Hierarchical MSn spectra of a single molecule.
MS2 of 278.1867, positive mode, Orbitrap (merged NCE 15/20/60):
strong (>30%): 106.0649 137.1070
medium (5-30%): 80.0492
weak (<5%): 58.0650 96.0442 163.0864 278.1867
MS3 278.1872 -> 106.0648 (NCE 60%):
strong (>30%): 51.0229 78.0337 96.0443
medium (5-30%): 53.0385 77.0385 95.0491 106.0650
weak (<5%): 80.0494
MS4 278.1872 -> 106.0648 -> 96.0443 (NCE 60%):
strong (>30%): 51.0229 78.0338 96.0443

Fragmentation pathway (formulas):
C15H24N3O2+ -(C8H16N2O2)-> C7H8N+
Selected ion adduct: [M+H]+
Elemental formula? C15H23N3O2
Structure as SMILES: C(C)(c1ccccn1)N(C)C(=O)NCC1CCOCC1
